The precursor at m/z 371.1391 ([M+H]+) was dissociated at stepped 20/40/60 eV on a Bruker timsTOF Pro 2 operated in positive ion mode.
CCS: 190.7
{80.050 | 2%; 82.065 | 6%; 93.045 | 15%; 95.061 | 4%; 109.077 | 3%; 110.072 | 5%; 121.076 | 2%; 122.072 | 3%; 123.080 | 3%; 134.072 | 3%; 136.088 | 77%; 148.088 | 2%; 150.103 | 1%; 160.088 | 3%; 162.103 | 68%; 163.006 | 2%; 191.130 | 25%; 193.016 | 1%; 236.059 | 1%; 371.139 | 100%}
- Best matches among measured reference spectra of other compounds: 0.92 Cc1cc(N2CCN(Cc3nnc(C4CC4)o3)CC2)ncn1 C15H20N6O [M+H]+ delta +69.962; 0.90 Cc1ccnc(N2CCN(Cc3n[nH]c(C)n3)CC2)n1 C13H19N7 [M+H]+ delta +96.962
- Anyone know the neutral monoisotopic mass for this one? 370.1309
- Formulas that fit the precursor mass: C18H19ClN6O (+2.5 ppm), C20H19FN2O4 (-2.9 ppm), C13H25ClFN4O3P (-5.0 ppm), C10H22F4N4O4S (+5.5 ppm); 106 CHNOPSFCl formulas within 10 ppm
- Identify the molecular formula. C18H19ClN6O
- Fragment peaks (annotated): 191.130 C10H15N4+; 162.103 C9H12N3+; 136.088 C7H10N3+
- How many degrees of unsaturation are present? 12
- SMILES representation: c1(CN2CCN(c3ccnc(C)n3)CC2)nc2ccc(Cl)cc2c(=O)[nH]1
- Name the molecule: 6-chloro-2-{[4-(2-methylpyrimidin-4-yl)piperazin-1-yl]methyl}-3,4-dihydroquinazolin-4-one
